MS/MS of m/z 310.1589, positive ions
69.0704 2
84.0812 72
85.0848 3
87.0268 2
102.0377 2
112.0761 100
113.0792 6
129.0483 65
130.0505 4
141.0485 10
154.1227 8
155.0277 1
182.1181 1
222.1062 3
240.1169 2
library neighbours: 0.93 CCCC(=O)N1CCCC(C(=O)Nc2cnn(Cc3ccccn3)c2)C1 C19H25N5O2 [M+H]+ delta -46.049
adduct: [M+H]+
neutral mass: 309.1511
formula: C15H23N3O2S
fragments: 129.0483 C5H9N2S+, 112.0761 C6H10NO+, 84.0812 C5H10N+
diagnostic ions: 84.0812 = tetrahydropyridinium (piperidine type)
smiles: CCCC(=O)N1CCCC(C(=O)Nc2ncc(CC)s2)C1
instrument: Bruker timsTOF Pro 2
collision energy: 40 eV
ccs: 171.4
